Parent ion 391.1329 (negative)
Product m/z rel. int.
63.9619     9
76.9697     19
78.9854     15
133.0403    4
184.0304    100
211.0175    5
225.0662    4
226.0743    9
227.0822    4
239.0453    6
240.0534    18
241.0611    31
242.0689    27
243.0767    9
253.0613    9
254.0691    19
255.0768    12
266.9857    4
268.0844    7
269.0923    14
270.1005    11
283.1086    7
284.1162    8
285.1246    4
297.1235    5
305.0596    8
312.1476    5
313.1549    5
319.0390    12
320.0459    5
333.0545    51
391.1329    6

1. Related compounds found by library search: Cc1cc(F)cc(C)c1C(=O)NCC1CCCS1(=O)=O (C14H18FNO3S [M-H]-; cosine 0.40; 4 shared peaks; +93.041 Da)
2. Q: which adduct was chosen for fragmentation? [M-H]-
3. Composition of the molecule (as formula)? C19H24N2O5S
4. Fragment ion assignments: 333.0545 C15H13N2O5S-; 184.0304 C7H8N2O2S-; 76.9697 CHO2S-
5. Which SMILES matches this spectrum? CCCOc1ccc(C(=O)Nc2cccc(NS(C)(=O)=O)c2)cc1OCC
6. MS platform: Orbitrap ID-X
7. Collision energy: 45% (normalized)
